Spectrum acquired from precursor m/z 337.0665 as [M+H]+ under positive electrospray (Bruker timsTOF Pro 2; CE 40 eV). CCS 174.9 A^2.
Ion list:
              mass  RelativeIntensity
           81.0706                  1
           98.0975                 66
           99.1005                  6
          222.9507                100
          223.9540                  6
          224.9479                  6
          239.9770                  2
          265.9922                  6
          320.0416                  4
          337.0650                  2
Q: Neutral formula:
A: C14H17BrN4O
Q: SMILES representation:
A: CC1CC(NC(=O)c2n[nH]c3ccc(Br)cc23)CCN1
